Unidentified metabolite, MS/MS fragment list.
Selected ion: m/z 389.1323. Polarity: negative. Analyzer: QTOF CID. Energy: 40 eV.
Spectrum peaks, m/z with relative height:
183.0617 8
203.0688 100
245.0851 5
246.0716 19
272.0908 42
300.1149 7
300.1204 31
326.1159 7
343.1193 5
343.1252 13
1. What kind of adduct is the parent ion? [M+HCOO]-
2. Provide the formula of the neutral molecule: C19H18F2N2O2
3. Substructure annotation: amide; benzene ring; pyrrolidine; aryl fluoride
4. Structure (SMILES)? Cc1cc(F)ccc1-c1ccc(C(=O)N2CCC(C(N)=O)C2)cc1F
5. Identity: 1-{2,4'-difluoro-2'-methyl-[1,1'-biphenyl]-4-carbonyl}pyrrolidine-3-carboxamide
